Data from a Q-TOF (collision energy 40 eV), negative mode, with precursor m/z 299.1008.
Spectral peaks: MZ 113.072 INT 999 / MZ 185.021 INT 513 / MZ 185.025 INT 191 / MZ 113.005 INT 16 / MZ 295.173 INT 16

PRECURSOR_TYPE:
[M-H]-
exact_mass_neutral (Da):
300.1086
State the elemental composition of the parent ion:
C14H14F3N2O2-
Which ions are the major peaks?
113.072 C5H9N2O-
What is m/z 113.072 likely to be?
C5H9N2O-
Assign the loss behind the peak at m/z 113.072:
C9H5F3O
Deduce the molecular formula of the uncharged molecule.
C14H15F3N2O2
RDBE:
7
Which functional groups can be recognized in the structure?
amide, benzene ring, pyrrolidine, trifluoromethyl
Canonical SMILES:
NC(=O)C1CCN(C(=O)Cc2cccc(C(F)(F)F)c2)C1
Name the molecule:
1-{2-[3-(trifluoromethyl)phenyl]acetyl}pyrrolidine-3-carboxamide
